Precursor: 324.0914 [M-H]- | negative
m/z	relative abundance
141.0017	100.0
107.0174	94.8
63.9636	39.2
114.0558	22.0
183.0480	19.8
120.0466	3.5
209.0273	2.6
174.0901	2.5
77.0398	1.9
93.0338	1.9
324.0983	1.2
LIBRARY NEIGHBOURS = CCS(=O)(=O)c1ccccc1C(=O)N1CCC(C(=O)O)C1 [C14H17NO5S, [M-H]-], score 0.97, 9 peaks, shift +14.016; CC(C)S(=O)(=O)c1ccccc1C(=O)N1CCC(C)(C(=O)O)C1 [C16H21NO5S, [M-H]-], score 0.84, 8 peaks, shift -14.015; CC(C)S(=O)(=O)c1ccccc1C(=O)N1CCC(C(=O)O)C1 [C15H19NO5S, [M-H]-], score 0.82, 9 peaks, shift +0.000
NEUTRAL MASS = 325.0984
FORMULA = C15H19NO5S
PRECURSOR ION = C15H18NO5S-
SMILES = CCCS(=O)(=O)c1ccccc1C(=O)N1CCC(C(=O)O)C1
INSTRUMENT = Bruker timsTOF Pro 2
COLLISION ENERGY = 40 eV
CCS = 177.2
